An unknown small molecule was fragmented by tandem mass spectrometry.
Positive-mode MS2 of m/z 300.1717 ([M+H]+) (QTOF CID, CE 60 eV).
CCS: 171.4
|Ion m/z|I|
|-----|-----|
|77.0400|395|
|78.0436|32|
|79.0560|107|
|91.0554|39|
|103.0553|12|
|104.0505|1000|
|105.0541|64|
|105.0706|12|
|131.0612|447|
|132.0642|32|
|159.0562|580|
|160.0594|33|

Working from [M+H]+: M = 300.1717 - 1.0073 = 299.1644 Da.
Searched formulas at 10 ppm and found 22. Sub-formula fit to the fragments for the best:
C15H26NO3P -2.0 ppm, 96%
C17H21N3O2 +3.5 ppm, 98%
C12H22ClN7 +6.4 ppm, 78%
Assigned: C17H21N3O2; ppm error +3.5; rings + double bonds 9.
Main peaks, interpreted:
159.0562 C9H7N2O+, loss of C8H15NO
131.0612 C8H7N2+, loss of C9H15NO2
104.0505 C7H6N+, loss of C10H16N2O2
79.0560 C6H7+, loss of C11H15N3O2
77.0400 C6H5+, loss of C11H17N3O2; phenyl
Parts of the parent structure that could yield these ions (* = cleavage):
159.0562 *C(=O)c1cc(C)cc2c[nH]nc12
131.0612 *c1cc(C)cc2c[nH]nc12
Identity: 1-(5-methyl-2H-indazole-7-carbonyl)-1-azaspiro[4.4]nonan-4-ol, C17H21N3O2, structure Cc1cc(C(=O)N2CCC(O)C23CCCC3)c2n[nH]cc2c1.
Stereochemical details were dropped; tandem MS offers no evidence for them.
